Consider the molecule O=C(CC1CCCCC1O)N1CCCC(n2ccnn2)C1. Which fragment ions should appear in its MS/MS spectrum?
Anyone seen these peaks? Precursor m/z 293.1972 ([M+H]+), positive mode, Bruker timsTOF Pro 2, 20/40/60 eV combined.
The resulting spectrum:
abundant:
84.081,275.188
less abundant:
79.054,81.070,95.086,123.081,153.114,164.107,206.155,293.198
low abundance:
67.054,82.065,110.061,224.166
Collision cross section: 164.5
